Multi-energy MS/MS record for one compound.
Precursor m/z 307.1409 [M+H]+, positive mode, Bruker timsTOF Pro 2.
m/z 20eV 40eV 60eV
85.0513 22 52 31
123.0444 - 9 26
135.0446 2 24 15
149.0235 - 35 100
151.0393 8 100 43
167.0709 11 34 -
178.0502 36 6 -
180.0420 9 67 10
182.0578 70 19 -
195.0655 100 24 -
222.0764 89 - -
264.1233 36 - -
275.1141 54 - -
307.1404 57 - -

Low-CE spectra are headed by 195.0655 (C10H11O4+); high-CE spectra are headed by 149.0235 (C8H5O3+).
{"formula": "C14H18N4O4", "smiles": "O(Cc1nnnn1CCC)c1ccc(C(=O)OC)cc1OC"}
